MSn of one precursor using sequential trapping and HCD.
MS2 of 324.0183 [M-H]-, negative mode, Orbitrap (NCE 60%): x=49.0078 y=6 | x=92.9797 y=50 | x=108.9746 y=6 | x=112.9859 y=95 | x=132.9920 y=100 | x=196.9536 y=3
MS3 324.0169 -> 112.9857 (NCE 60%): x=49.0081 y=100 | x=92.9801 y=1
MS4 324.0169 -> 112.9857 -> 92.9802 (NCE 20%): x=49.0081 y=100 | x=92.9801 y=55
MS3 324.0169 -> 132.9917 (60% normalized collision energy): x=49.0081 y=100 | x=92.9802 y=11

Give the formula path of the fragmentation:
C11H12F2NO4S2- -(C6H10FNO4S)-> C5H2FS- -(FH)-> C5HS-
MolecularFormula: C11H13F2NO4S2
Structure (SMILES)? O=C(O)C1CCCCN1S(=O)(=O)c1cscc1C(F)F
